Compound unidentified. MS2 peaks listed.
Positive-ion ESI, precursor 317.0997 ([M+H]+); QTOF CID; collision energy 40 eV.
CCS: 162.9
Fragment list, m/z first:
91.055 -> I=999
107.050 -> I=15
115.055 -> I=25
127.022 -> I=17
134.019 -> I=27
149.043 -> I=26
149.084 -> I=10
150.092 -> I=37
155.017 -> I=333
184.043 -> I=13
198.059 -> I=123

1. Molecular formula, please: C13H20N2O3S2
2. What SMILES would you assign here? CNC(=O)C(C)SCc1cccc(S(=O)(=O)N(C)C)c1
3. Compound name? 2-({[3-(dimethylsulfamoyl)phenyl]methyl}sulfanyl)-N-methylpropanamide
